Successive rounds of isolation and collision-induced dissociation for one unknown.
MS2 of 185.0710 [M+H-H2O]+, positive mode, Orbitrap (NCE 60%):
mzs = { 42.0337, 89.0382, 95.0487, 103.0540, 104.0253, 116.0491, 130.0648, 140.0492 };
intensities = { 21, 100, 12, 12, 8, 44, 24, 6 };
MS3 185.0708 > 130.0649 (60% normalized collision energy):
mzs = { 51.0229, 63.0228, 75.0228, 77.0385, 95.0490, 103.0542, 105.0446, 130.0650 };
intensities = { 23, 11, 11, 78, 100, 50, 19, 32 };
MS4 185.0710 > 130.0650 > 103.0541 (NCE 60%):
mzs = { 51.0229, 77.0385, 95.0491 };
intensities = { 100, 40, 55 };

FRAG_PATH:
C11H9N2O+ -(C2HNO)-> C9H8N+ -(CHN)-> C8H7+
Composition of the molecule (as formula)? C11H10N2O2. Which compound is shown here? 2-(3-methyl-1H-pyrazol-1-yl)benzoic acid. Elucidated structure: Cc1ccn(-c2ccccc2C(=O)O)n1.
